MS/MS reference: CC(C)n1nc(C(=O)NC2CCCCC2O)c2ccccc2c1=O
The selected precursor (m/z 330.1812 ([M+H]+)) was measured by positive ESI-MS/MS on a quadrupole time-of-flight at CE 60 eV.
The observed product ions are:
# 30-100%
90.034, 102.034, 117.045 [C7H5N2+], 130.031 [C8H4NO+], 145.040 [C8H5N2O+]
# 5-30%
89.039, 173.035 [C9H5N2O2+]
# 0-5%
75.024, 79.055 [C6H7+], 81.071 [C6H9+], 172.051 [C9H6N3O+]
CCS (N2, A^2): 179.3
